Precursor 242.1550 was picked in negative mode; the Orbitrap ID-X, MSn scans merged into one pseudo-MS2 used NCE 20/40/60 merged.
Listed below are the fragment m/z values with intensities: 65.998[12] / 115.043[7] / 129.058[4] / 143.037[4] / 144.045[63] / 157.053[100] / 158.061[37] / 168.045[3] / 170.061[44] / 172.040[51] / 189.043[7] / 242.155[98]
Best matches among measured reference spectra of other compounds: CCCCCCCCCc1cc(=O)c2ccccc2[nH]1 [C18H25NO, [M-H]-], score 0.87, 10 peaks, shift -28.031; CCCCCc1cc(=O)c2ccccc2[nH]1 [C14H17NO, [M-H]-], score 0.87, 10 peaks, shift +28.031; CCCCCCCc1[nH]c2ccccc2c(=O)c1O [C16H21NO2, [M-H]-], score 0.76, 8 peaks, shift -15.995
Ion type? [M-H]-
Formula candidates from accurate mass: C16H21NO (-0.2 ppm), C6H19F2N7O (+1.5 ppm), C13H22FNO2 (-4.9 ppm)
Anyone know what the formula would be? C16H21NO
Count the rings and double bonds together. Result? 7
Compound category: Quinolines and derivatives
Which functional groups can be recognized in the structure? benzene ring, pyridine
What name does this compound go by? 2-heptylquinolin-4(1H)-one
Top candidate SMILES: CCCCCCCc1cc(=O)c2ccccc2[nH]1
Occurs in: Ruta graveolens, Pseudomonas aeruginosa
